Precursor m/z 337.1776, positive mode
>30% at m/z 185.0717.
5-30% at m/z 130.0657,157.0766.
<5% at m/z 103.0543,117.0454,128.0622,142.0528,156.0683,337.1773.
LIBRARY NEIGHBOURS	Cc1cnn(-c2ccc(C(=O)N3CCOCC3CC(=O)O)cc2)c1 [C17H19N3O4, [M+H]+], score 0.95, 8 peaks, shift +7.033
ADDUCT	[M+H]+
FORMULA	C18H20N6O
FRAGMENTS	185.0717 C11H9N2O+, 157.0766 C10H9N2+, 130.0657 C9H8N+
GROUPS	amide; benzene ring; pyrazole
SMILES	CCc1nnc2n1CCN(C(=O)c1ccc(-n3cc(C)cn3)cc1)C2
INSTRUMENT	Bruker timsTOF Pro 2
COLLISION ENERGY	40 eV
CCS	190.3
